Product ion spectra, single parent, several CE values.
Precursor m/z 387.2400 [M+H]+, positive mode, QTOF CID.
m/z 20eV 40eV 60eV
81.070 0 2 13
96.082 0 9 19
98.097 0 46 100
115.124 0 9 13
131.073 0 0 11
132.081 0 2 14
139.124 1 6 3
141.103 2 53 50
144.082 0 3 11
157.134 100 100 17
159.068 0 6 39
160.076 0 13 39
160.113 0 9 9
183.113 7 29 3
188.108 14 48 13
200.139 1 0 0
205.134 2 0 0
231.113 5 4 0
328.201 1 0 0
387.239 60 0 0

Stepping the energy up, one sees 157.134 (C8H17N2O+) lose its lead to 98.097 (C6H12N+).
1. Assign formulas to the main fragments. 188.108 C12H14NO+, 183.113 C9H15N2O2+, 160.076 C10H10NO+, 157.134 C8H17N2O+, 144.082 C10H10N+, 141.103 C7H13N2O+, 132.081 C9H10N+, 131.073 C9H9N+
2. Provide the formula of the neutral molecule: C21H30N4O3
3. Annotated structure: CC(=O)NCC1CCCN(C(=O)NCCc2c[nH]c3cccc(OCC)c23)C1
